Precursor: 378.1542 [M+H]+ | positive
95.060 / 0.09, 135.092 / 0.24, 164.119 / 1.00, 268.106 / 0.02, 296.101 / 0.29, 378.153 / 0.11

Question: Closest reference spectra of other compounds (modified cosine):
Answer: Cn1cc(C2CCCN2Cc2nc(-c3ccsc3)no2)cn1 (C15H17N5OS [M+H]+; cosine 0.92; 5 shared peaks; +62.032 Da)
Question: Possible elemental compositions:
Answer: C11H27N3O9S (+0.3 ppm), C18H18F3N5O (+1.5 ppm), C10H25F2N7O2S2 (-2.6 ppm), C14H26F3NO5S (-3.9 ppm), C11H21FN9O3P (-5.2 ppm); 92 CHNOPSFCl formulas within 10 ppm
Question: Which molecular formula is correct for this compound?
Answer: C18H18F3N5O
Question: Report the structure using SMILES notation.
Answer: c1ccc(-c2noc(CN3CCCC3c3cnn(C)c3)n2)cc1C(F)(F)F
Question: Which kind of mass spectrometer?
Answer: Bruker timsTOF Pro 2
Question: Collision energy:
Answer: 20 eV
Question: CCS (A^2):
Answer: 188.9
